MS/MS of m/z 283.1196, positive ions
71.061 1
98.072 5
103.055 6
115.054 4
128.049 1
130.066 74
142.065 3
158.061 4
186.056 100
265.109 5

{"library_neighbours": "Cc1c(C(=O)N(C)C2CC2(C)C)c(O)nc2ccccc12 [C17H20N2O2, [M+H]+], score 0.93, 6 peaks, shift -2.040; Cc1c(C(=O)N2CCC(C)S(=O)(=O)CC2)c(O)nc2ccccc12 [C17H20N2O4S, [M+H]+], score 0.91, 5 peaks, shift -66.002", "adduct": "[M+H]+", "formula": "C15H14N4O2", "fragments": "265.109 C15H13N4O+, 186.056 C11H8NO2+, 158.061 C10H8NO+, 130.066 C9H8N+, 98.072 C4H8N3+", "rdbe": "11", "smiles": "Cc1c(C(=O)Nc2cnn(C)c2)c(O)nc2ccccc12", "instrument": "Bruker timsTOF Pro 2", "collision_energy": "40 eV", "ccs": "167.9"}
